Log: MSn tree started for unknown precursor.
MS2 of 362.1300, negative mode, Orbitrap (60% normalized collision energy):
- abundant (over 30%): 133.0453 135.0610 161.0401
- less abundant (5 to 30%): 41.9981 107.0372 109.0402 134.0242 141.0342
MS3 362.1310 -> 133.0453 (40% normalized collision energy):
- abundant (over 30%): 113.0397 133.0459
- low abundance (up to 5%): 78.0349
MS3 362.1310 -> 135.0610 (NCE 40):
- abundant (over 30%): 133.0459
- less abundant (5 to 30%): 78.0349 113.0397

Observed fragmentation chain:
C21H17FN3O2- -(C12H11N3O2)-> C9H6F-
C21H17FN3O2- -(C12H9N3O2)-> C9H8F-
What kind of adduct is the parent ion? [M-H]-. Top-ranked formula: C21H18FN3O2. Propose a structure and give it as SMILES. Cc1ccnc(Oc2ccc(NC(=O)C3CC3c3ccc(F)cc3)cc2)n1.
